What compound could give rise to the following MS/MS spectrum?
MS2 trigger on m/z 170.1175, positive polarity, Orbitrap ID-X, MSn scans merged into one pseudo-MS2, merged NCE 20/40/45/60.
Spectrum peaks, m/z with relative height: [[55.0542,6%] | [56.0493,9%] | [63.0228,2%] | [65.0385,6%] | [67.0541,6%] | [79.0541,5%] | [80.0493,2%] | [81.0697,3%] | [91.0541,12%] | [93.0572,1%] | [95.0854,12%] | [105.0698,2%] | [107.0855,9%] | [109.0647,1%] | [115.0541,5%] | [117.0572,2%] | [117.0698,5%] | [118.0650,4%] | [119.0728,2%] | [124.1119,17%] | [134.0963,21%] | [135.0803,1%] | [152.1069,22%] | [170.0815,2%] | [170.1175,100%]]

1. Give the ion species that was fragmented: [M+H]+
2. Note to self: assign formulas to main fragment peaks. 152.1069 C9H14NO+; 134.0963 C9H12N+; 124.1119 C8H14N+
3. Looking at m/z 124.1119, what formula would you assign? C8H14N+
4. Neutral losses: H2O (water) to 152.1069; H4O2 (two waters) to 134.0963; CH2O2 (formic acid (or H2O + CO)) to 124.1119
5. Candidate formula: C9H15NO2
6. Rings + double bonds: 3
7. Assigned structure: O=C(O)C1C2CCCC1CNC2
8. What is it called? 3-azabicyclo[3.3.1]nonane-9-carboxylic acid
